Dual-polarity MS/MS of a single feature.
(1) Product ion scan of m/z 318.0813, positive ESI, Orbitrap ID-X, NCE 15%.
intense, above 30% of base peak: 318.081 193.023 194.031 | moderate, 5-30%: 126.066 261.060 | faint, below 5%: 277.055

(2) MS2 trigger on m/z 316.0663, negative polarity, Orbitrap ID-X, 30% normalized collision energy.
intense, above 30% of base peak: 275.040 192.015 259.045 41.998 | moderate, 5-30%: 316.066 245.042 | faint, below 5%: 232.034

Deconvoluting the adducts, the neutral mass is 317.0740 from 318.0813 as [M+H]+, 317.0736 from 316.0663 as [M-H]-.
1. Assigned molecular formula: C14H12FN5OS
2. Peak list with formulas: from the [M+H]+ precursor, 194.031 C9H7FN2S+, 193.023 C9H6FN2S+, 126.066 C5H8N3O+
3. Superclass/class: Azoles / Thiazoles
4. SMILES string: CC(=NNc1nc(-c2ccc(F)cc2)cs1)c1nonc1C
